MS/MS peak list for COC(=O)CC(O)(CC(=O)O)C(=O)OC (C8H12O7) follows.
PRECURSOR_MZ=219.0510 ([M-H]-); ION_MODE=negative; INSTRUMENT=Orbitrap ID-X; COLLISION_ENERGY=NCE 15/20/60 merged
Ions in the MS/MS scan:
Peak m/z = 41.0029; 65.0029; 67.0185; 73.0291; 83.0135; 101.0242; 111.0085; 112.9881; 115.0399; 125.0241; 143.0349; 145.0140; 157.0505; 159.0298; 219.0503
height = 69; 9; 3; 22; 7; 13; 35; 3; 54; 20; 100; 11; 74; 3; 2
annotation = C2HO-; C4HO-; C4H3O-; C3H5O2-; C4H3O2-; C4H5O3-; C5H3O3-; C4HO4-; C5H7O3-; C6H5O3-; C6H7O4-; C5H5O5-; C7H9O4-; C6H7O5-; C8H11O7-
